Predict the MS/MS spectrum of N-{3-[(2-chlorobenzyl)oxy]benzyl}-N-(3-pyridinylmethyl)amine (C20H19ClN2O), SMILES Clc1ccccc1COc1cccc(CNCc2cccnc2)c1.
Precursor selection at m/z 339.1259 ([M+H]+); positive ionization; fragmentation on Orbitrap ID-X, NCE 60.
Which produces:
91.054 (3, C7H7+), 125.015 (100, C7H6Cl+), 152.062 (3, C12H8+), 153.070 (4, C12H9+), 165.070 (3, C13H9+), 167.085 (10, C13H11+), 168.093 (8, C13H12+), 175.031 (6), 177.070 (2, C14H9+), 178.078 (3, C14H10+), 181.065 (3, C13H9O+), 195.080 (7, C14H11O+)
